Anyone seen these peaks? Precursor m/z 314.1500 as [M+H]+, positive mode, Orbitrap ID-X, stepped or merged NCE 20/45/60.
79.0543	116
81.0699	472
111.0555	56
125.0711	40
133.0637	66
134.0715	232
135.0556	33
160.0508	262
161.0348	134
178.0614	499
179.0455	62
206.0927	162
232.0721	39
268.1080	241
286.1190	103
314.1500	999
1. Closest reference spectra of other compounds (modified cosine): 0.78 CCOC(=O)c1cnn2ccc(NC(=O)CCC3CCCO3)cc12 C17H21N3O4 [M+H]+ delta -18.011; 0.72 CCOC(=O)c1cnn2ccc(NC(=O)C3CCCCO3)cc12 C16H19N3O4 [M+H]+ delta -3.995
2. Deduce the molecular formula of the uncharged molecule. C17H19N3O3
3. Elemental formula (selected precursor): C17H20N3O3+
4. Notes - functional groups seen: ester, amide, pyridine, pyrazole
5. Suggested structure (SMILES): CCOC(=O)c1cnn2ccc(NC(=O)C3CC=CCC3)cc12
